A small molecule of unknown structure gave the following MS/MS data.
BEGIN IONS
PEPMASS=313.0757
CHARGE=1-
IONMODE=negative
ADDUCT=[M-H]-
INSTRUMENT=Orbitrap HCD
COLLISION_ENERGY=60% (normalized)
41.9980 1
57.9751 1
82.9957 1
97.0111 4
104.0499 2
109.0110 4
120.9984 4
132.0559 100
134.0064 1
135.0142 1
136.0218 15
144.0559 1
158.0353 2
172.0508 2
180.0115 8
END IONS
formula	C15H14N4O2S
smiles	c1ccc2nc(NC(=O)CNC(=O)c3sccc3C)[nH]c2c1
name	N-(1H-1,3-BENZODIAZOL-2-YL)-2-[(3-METHYLTHIOPHEN-2-YL)FORMAMIDO]ACETAMIDE
